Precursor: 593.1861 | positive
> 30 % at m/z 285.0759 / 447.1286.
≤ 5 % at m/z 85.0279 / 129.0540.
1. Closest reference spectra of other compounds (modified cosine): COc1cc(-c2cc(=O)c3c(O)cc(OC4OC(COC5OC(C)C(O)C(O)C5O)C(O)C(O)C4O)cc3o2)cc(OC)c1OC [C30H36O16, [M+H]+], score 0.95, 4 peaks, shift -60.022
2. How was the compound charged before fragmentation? [M+H]+
3. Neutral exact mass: 592.1792
4. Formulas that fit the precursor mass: C28H32O14 (-0.6 ppm), C22H42ClN2O8PS2 (-3.5 ppm), C20H36ClF2N6O6PS (-3.9 ppm); 420 CHNOPSFCl formulas within 5 ppm
5. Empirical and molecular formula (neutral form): C28H32O14
6. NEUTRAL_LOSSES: C6H10O4 (an anhydro-deoxyhexose) to 447.1286
7. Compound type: Isoflavonoids / Isoflavonoid O-glycosides
8. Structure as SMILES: COc1ccc(-c2coc3cc(OC4OC(COC5OC(C)C(O)C(O)C5O)C(O)C(O)C4O)cc(O)c3c2=O)cc1
9. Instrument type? Orbitrap ID-X
10. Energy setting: 15% (normalized)
